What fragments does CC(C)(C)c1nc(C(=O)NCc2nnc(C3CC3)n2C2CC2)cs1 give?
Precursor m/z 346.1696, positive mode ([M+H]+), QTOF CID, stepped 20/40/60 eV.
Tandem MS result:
intense, > 30 %: 168.049, 346.170
moderate, 5–30 %: 162.103
faint, ≤ 5 %: 68.050, 122.072, 150.103
